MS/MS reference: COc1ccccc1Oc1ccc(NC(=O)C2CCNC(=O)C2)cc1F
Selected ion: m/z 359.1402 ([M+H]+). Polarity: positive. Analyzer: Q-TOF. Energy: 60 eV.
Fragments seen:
<pre>
* m/z 69.035 intensidad 9 <C4H5O+>
* m/z 70.066 intensidad 36 <C4H8N+>
* m/z 77.039 intensidad 39 <C6H5+>
* m/z 80.050 intensidad 26
* m/z 81.071 intensidad 6 <C6H9+>
* m/z 85.029 intensidad 6 <C4H5O2+>
* m/z 95.050 intensidad 21
* m/z 98.061 intensidad 100 <C5H8NO+>
* m/z 108.045 intensidad 8 <C6H6NO+>
* m/z 111.049 intensidad 8 <C6H6FN+>
* m/z 126.036 intensidad 11 <C6H5FNO+>
* m/z 126.055 intensidad 44 <C6H8NO2+>
* m/z 170.060 intensidad 7 <C11H8NO+>
* m/z 199.063 intensidad 11 <C12H9NO2+>
* m/z 263.082 intensidad 11 <C16H11N2O2+>
* m/z 277.097 intensidad 8 <C17H13N2O2+>
</pre>
Ion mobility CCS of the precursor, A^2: 185.8
